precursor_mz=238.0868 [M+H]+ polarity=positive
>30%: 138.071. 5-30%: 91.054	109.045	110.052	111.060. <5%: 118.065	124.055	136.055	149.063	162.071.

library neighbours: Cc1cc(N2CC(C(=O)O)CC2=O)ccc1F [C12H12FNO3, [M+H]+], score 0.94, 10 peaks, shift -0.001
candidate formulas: C8H11N7S (-0.6 ppm), C12H12FNO3 (-2.5 ppm), C7H12F5NO2 (+3.0 ppm); 8 CHNOPSFCl formulas within 5 ppm
formula: C12H12FNO3
fragments: 138.071 C8H9FN+, 110.052 C7H7F+, 109.045 C7H6F+
smiles: Cc1ccc(N2CC(C(=O)O)CC2=O)cc1F
name: 1-(3-fluoro-4-methylphenyl)-5-oxopyrrolidine-3-carboxylic acid
instrument: Orbitrap ID-X
collision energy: 60% (normalized)
